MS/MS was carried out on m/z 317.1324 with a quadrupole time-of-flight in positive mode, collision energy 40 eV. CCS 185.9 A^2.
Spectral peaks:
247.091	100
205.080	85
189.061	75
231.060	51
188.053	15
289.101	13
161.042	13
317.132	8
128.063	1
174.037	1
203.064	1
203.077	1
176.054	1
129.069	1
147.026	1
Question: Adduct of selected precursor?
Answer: [M+H]+
Question: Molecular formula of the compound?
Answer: C17H20N2O2S
Question: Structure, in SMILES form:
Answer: O=C(CC1(O)CCC1)NCc1ccc(-c2scnc2C)cc1
